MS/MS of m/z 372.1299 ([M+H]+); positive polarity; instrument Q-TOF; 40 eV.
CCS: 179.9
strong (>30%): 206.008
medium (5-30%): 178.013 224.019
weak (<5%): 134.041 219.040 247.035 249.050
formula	C18H18FN5OS
smiles	O=C(c1csc(-c2ccccc2F)n1)N1CCCC(Cn2ccnn2)C1
